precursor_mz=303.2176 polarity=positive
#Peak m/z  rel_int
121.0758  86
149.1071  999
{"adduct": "[M+H]+", "neutral_mass": "302.2107", "formula": "C17H26N4O", "fragments": "149.1071 C9H13N2+, 121.0758 C7H9N2+", "groups": "amide; tertiary amine; piperazine; pyrazole", "smiles": "Cn1nc2c(c1CN1CCN(C(=O)C3CC3)CC1)CCCC2", "name": "3-[(4-cyclopropanecarbonylpiperazin-1-yl)methyl]-2-methyl-4,5,6,7-tetrahydro-2H-indazole", "instrument": "Orbitrap ID-X", "collision_energy": "NCE 60"}
